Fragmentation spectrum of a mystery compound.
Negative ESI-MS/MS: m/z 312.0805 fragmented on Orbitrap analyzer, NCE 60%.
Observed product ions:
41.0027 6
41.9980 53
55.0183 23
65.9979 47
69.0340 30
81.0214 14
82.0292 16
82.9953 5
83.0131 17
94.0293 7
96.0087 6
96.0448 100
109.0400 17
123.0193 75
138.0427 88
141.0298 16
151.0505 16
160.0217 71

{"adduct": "[M-H]-", "neutral_mass": "313.0885", "precursor_ion": "C16H14N3O2S-", "formula": "C16H15N3O2S", "smiles": "Cc1noc(C)c1C(=O)NCc1ccnc(-c2cccs2)c1"}
